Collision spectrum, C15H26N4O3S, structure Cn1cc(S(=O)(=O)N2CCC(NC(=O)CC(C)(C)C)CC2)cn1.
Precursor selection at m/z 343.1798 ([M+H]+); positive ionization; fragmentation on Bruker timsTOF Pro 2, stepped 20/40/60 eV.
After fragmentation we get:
"m/e","RA","assignment"
"245.107","1.00","C9H17N4O2S+"
"145.007","0.75","C4H5N2O2S+"
"343.180","0.32","C15H27N4O3S+"
"228.080","0.31","C9H14N3O2S+"
"174.034","0.24",""
"99.081","0.20","C6H11O+"
"247.105","0.07",""
"71.086","0.05","C5H11+"
"97.040","0.04",""
"147.003","0.04",""
"81.045","0.03","C4H5N2+"
"82.065","0.02","C5H8N+"
"261.127","0.02","C11H21N2O3S+"
"163.054","0.02","C5H11N2O2S+"
